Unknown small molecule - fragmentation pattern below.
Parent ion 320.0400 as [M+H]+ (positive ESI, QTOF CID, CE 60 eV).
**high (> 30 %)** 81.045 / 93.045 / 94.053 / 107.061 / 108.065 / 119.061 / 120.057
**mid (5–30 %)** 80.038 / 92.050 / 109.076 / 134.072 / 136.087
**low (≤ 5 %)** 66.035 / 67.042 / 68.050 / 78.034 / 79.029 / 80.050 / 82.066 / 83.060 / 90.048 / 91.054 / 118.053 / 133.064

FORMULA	C14H14BrN3O
SMILES	C(c1ncccn1)N1CCOc2ccc(Br)cc2C1
